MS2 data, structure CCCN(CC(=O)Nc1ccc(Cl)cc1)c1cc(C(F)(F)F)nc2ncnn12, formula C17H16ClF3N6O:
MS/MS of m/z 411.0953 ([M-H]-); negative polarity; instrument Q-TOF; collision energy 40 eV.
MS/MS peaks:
strong (>30%): 187.024 [C6H2F3N4-] 215.043 244.082 [C9H9F3N5-]
medium (5-30%): 214.035 [C7H3F3N5-] 241.022 258.097 [C10H11F3N5-]
weak (<5%): 126.012 [C6H5ClN-] 160.013 195.037
Ion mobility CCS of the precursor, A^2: 184.0
